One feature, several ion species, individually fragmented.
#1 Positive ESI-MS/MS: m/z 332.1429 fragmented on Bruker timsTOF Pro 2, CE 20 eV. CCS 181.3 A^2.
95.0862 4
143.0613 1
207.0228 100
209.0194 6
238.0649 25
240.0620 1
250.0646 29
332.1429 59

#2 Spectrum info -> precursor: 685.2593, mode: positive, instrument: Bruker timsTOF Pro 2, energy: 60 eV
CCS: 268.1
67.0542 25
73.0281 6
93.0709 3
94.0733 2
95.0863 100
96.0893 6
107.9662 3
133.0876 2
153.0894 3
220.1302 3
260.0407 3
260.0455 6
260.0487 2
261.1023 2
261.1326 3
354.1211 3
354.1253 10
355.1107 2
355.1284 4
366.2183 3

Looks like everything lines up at 331.1356 from 332.1429 as [M+H]+; 331.1350 from 685.2593 as [2M+Na]+ neutral.
{"formula": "C17H21N3O2S", "fragments": "from the [2M+Na]+ precursor, 95.0863 C7H11+, 93.0709 C7H9+, 67.0542 C5H7+", "smiles": "CN(C(C1CC1)C1CC1)S(=O)(=O)c1cnn(-c2ccccc2)c1", "name": "N-(dicyclopropylmethyl)-N-methyl-1-phenyl-1H-pyrazole-4-sulfonamide"}
